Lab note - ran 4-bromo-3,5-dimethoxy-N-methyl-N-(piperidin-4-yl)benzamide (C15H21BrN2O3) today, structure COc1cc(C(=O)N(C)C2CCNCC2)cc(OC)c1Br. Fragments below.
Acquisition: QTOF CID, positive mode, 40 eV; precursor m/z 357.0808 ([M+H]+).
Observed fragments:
m/z 84.0820/17  108.0582/9  154.9502/8  186.9759/14  199.9477/16  214.9708/34  242.9656/100.
CCS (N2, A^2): 183.3
